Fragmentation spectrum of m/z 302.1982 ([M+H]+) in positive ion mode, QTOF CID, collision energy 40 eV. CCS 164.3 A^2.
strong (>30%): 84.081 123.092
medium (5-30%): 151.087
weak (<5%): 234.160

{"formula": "C16H23N5O", "smiles": "Cc1nn(C)c(C)c1CC(=O)N1CCCC(n2ccnc2)C1"}
